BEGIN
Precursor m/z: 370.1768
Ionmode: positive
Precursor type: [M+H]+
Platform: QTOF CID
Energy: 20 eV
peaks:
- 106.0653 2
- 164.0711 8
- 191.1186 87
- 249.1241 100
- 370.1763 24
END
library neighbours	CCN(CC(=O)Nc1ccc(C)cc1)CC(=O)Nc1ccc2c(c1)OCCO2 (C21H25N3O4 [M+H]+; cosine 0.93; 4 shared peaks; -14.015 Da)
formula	C20H23N3O4
precursor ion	C20H24N3O4+
fragments	249.1241 C13H17N2O3+, 191.1186 C11H15N2O+, 164.0711 C9H10NO2+
smiles	CCN(CC(=O)Nc1ccccc1)CC(=O)Nc1ccc2c(c1)OCCO2
